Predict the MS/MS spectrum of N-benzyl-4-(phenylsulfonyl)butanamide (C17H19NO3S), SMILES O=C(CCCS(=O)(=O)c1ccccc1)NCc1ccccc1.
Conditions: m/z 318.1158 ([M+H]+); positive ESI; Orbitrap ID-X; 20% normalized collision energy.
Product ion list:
91.0541   100; 108.0806   22; 176.1070   6; 183.0474   13;
211.0423   32; 229.0529   18; 318.1153   20
